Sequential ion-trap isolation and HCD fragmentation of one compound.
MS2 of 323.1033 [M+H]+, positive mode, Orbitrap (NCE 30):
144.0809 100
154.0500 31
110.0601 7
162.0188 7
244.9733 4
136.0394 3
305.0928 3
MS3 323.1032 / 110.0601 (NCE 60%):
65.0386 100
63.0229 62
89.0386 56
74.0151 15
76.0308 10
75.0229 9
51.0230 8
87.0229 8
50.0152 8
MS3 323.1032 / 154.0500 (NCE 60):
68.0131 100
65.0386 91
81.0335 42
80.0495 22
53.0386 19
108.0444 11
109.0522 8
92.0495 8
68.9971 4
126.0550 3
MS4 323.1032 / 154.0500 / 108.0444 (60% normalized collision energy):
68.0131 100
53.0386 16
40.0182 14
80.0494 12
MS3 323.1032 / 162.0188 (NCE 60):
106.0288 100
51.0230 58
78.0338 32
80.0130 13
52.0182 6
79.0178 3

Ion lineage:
C18H15N2O4+, minus C12H7NO3 gives C6H8NO+
C18H15N2O4+, minus C11H7NO gives C7H8NO3+, minus CH2O2 gives C6H6NO+
C18H15N2O4+, minus C10H11NO gives C8H4NO3+
Q: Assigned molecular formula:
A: C18H14N2O4
Q: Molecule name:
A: FzM1.8
Q: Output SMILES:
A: O=C(Nc1cc(O)cc(C(=O)O)c1)Nc1ccc2ccccc2c1
